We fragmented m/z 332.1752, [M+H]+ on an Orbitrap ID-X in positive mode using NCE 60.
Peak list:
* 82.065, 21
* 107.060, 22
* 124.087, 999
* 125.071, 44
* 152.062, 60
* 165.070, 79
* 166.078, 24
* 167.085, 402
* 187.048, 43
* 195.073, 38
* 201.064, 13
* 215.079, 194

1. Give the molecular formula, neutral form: C21H21N3O
2. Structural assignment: Cc1cc(C)nc(NC(=O)CC(c2ccccc2)c2ccccc2)n1
